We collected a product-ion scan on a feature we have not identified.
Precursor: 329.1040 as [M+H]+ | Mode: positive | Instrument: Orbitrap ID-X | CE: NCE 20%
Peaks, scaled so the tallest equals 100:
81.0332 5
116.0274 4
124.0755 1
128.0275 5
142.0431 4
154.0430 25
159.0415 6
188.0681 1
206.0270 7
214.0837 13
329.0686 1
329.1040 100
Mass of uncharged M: 328.0970. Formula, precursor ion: C14H16F3N4S+. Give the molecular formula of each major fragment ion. 214.0837 C11H11F3N+; 159.0415 C8H6F3+; 154.0430 C6H8N3S+. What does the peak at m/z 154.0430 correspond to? C6H8N3S+. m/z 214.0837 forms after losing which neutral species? C3H5N3S. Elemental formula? C14H15F3N4S. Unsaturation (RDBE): 8. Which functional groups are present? secondary amine, aniline nitrogen, benzene ring, trifluoromethyl. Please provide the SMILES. c1ccc(C(F)(F)F)cc1CNC1CN(c2nnc(C)s2)C1. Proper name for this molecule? 1-(5-methyl-1,3,4-thiadiazol-2-yl)-N-{[3-(trifluoromethyl)phenyl]methyl}azetidin-3-amine.
